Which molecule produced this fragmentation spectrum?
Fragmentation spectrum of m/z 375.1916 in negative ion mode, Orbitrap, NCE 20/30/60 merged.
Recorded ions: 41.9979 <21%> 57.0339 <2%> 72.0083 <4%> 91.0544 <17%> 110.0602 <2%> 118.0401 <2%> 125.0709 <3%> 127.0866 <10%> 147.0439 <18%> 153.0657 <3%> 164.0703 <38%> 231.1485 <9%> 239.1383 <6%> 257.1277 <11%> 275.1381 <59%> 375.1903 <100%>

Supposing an [M-H]- ion, M works out to 375.1916 + 1.0073 = 376.1989 Da.
31 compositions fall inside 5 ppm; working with C20H28N2O5 (-2.5 ppm; RDBE 8).
What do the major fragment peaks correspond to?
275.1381 C15H19N2O3-, loss of C5H8O2 (Boc group as isobutene + CO2)
164.0703 C9H10NO2-, loss of C11H17NO3
147.0439 C9H7O2-, loss of C11H20N2O3
91.0544 C7H7-, loss of C13H20N2O5
41.9979 CNO-, loss of C19H27NO4; cyanate
Substructures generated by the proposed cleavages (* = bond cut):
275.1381 *N1CCC(C(=O)NC(Cc2ccccc2)C(=O)O)CC1
164.0703 *NC(Cc1ccccc1)C(=O)O
147.0439 *C(Cc1ccccc1)C(=O)O
91.0544 *Cc1ccccc1
Verdict: CC(C)(C)OC(=O)N1CCC(C(=O)NC(Cc2ccccc2)C(=O)O)CC1 (formula C20H28N2O5).
